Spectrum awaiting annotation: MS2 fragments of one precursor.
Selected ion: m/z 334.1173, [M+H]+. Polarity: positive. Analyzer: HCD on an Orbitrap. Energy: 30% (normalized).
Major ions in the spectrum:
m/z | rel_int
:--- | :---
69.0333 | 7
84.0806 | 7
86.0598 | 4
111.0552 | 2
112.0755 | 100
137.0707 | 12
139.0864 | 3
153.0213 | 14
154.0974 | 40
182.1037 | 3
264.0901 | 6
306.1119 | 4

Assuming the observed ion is [M+H]+, M is 334.1173 - 1.0073 = 333.1100 Da.
Formula: C14H16ClN7O, -1.4 ppm, RDBE 10 (one of 37 candidates at 5 ppm).
Fragments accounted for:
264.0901 C13H15ClN3O+, loss of CH2N4
153.0213 C7H6ClN2+, loss of C7H11N5O
112.0755 C6H10NO+, loss of C8H7ClN6
84.0806 C5H10N+, loss of C9H7ClN6O
69.0333 C4H5O+, loss of C10H12ClN7
Annotation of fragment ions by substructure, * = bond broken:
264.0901 *CCCC(=O)NCCn1cnc2cc(Cl)ccc21
153.0213 *n1cnc2cc(Cl)ccc21
112.0755 *CCCC(=O)NCC*
69.0333 *CCCC(*)=O
All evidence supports C14H16ClN7O with the connectivity O=C(CCCn1cnnn1)NCCn1cnc2cc(Cl)ccc21.
